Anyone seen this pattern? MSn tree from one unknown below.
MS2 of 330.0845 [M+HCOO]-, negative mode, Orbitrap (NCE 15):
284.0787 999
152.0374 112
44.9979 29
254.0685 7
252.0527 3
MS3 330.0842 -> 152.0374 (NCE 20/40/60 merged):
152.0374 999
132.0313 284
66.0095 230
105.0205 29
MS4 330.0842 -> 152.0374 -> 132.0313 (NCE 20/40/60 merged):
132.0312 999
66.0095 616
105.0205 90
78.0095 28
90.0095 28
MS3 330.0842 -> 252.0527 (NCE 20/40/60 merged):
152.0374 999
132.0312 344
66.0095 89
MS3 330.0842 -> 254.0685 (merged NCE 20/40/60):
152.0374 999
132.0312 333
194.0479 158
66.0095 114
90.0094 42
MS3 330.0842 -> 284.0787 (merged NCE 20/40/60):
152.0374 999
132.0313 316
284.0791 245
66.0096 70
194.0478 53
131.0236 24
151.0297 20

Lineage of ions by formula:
C11H13FN5O6- -(C6H10O6)-> C5H3FN5- -(FH)-> C5H2N5-
C11H13FN5O6- -(C2H6O3)-> C9H7FN5O3-
C11H13FN5O6- -(C2H4O3)-> C9H9FN5O3-
C11H13FN5O6- -(CH2O2)-> C10H11FN5O4-
formula: C10H12FN5O4
smiles: Nc1nc(F)nc2c1ncn2C1OC(CO)C(O)C1O
name: Fludarabine
